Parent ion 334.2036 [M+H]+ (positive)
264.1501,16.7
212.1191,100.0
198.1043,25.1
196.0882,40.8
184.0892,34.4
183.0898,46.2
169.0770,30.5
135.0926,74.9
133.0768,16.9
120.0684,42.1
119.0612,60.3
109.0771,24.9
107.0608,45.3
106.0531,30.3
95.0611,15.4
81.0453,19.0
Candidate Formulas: C17H32FNS2 (+0.9 ppm), C9H26ClF2N9 (-1.4 ppm), C20H23N5 (+2.9 ppm), C15H29FN3O2P (-5.5 ppm), C16H29ClFN3O (-6.0 ppm); 19 CHNOPSFCl formulas within 10 ppm
Formula: C20H23N5
Groups: benzene ring; piperidine; imidazole
Smiles: CCc1cc(N2CCC(c3ncc[nH]3)CC2)nnc1-c1ccccc1
Name: 4-ethyl-6-[4-(1H-imidazol-2-yl)piperidin-1-yl]-3-phenylpyridazine
Instrument: Bruker timsTOF Pro 2
Collision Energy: 60 eV
Ccs: 184.6
